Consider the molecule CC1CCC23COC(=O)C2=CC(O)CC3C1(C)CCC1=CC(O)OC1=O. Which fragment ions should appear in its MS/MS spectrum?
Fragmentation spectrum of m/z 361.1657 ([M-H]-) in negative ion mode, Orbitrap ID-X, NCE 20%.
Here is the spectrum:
243.1743=0.02  287.1636=0.10  317.1737=0.04
361.1628=1.00
